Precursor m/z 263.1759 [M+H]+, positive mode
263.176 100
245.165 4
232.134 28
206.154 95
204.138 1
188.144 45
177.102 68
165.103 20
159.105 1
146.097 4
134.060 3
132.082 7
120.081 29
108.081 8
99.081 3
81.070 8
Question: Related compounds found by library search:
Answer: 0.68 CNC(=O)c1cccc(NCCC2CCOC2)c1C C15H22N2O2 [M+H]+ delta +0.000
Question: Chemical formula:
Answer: C15H22N2O2
Question: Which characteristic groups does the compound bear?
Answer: amide, aniline nitrogen, benzene ring
Question: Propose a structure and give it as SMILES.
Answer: CNC(=O)c1cccc(NCC2CCCOC2)c1C
Question: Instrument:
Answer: Bruker timsTOF Pro 2
Question: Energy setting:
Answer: 20 eV
Question: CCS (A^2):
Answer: 166.3
